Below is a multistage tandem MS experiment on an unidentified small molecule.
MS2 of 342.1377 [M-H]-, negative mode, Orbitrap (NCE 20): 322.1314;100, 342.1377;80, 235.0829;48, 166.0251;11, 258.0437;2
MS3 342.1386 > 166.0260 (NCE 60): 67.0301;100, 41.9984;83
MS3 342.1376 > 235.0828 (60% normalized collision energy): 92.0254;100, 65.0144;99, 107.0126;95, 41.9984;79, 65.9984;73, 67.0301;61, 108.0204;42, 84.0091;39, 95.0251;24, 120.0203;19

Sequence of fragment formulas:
C14H18F2N5O3- -(C4H7F2N)-> C10H11N4O3-
{"formula": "C14H19F2N5O3", "smiles": "O=C(Cn1cc(NC(=O)N2CCC(F)(F)C2)cn1)N1CCOCC1"}
